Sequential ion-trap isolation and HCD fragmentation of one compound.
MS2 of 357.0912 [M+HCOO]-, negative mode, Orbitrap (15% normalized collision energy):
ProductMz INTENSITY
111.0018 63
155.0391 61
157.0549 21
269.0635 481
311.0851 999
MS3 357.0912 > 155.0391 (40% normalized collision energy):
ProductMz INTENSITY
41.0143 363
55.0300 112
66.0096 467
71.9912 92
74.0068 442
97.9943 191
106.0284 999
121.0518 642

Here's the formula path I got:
C11H17N8O2S2- -(C6H10N4O2S)-> C5H7N4S-
Q: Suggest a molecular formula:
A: C10H16N8S2
Q: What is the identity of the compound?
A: Tiotidine
Q: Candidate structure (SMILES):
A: CN=C(NC#N)NCCSCc1csc(N=C(N)N)n1
